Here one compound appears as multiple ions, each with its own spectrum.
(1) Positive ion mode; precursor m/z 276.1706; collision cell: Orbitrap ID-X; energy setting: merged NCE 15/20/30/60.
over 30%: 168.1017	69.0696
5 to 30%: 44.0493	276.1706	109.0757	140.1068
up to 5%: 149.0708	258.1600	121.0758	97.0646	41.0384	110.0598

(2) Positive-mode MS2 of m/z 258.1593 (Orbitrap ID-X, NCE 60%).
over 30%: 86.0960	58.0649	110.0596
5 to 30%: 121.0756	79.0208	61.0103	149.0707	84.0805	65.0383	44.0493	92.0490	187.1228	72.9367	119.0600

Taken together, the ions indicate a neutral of 275.1633 from 276.1706 as [M+H]+, 275.1626 from 258.1593 as [M+H-H2O]+.
Which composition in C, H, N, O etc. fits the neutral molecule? C15H21N3O2. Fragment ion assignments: from the [M+H]+ precursor, 168.1017 C9H14NO2+; 140.1068 C8H14NO+; 109.0757 C6H9N2+; 69.0696 C5H9+; 44.0493 C2H6N+. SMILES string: Cc1ccnc(NC(=O)CN(C)C(=O)C2CCCC2)c1.
